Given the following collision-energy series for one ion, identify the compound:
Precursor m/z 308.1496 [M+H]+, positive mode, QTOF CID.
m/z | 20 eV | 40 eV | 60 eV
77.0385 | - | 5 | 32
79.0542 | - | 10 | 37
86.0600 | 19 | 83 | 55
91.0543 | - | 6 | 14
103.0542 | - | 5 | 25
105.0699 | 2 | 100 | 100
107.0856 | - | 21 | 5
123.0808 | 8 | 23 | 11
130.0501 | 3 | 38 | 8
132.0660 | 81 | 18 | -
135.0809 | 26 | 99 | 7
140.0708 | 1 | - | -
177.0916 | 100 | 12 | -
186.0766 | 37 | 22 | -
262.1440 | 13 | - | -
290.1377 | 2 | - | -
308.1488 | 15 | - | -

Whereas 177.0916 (C11H13O2+) is the most intense fragment under gentle conditions, 105.0699 (C8H9+) prevails under harsh ones.
Question: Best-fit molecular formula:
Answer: C16H21NO5
Question: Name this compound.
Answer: 4-[3-(3,5-dimethylphenoxy)propanoyl]morpholine-3-carboxylic acid
Question: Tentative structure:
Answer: C(=O)(O)C1COCCN1C(=O)CCOc1cc(C)cc(C)c1
